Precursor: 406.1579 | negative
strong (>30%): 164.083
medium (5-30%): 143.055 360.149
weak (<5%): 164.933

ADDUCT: [M+HCOO]-
FORMULA: C19H21F2N3O2
FRAGMENTS: 164.083 C8H10N3O-; 143.055 C7H7F2N-
SMILES: Cn1cc(C2CC2C(=O)NC2CCCc3cc(OC(F)F)ccc32)cn1
INSTRUMENT: Bruker timsTOF Pro 2
COLLISION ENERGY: 40 eV
CCS: 195.6
